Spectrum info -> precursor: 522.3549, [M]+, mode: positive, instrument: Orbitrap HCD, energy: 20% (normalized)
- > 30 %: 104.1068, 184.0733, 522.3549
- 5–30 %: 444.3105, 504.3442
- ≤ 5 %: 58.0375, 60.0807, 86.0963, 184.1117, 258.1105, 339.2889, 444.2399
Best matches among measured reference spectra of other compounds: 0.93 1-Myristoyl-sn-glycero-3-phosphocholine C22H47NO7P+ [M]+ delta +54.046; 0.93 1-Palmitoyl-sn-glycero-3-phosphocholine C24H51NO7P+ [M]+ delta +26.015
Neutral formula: C26H53NO7P+
Class-specific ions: 184.0733 = phosphocholine head group, 104.1068 = choline
Ontology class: Glycerophospholipids
SMILES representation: CCCCCCCCC=CCCCCCCCC(=O)OCC(O)COP(=O)(O)OCC[N+](C)(C)C
What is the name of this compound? 1-Oleoylglycerophosphocholine
